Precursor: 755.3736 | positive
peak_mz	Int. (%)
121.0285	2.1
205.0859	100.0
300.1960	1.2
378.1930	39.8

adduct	[2M+H]+
formula	C20H27NO6
fragments	378.1930 C20H28NO6+; 205.0859 C12H13O3+
smiles	O=C(O)CCN(C(=O)c1ccc(OCC2CCCO2)cc1)C1CCOCC1
name	3-[N-(oxan-4-yl)-1-{4-[(oxolan-2-yl)methoxy]phenyl}formamido]propanoic acid
instrument	Bruker timsTOF Pro 2
collision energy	40 eV
ccs	278.7
